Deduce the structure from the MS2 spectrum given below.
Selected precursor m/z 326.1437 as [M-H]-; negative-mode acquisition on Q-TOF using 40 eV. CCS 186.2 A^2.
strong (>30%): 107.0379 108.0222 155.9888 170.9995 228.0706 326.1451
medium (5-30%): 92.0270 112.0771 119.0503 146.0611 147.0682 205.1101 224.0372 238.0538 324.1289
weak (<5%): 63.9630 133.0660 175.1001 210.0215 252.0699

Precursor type [M-H]-; M(neutral) = 326.1437 + 1.0073 = 327.1510 Da.
My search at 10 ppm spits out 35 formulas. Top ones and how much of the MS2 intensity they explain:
C16H25NO4S +1.7 ppm, 98%
C11H26ClN5O2S +4.3 ppm, 92%
C10H26N5O3PS +4.8 ppm, 92%
C9H22FN7O3S +6.4 ppm, 93%
C12H21N7O2S +9.9 ppm, 95%
Given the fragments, C16H25NO4S is the most plausible formula (+1.7 ppm; RDBE 5).
Identify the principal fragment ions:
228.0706 C10H14NO3S-, loss of C6H10O
170.9995 C6H5NO3S-, loss of C10H19O
155.9888 C6H4O3S-, loss of C10H20NO
112.0771 C6H10NO-, loss of C10H14O3S
92.0270 C6H4O-, loss of C10H20NO3S
Annotation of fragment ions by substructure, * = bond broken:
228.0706 *NS(=O)(=O)c1ccc(OCC(C)C)cc1
170.9995 *NS(=O)(=O)c1ccc(O*)cc1
155.9888 *Oc1ccc(S(*)(=O)=O)cc1
112.0771 *NC1CCC(CO)C1
Pretty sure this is CC(C)COc1ccc(S(=O)(=O)NC2CCC(CO)C2)cc1 - formula checks out as C16H25NO4S.
WARNING: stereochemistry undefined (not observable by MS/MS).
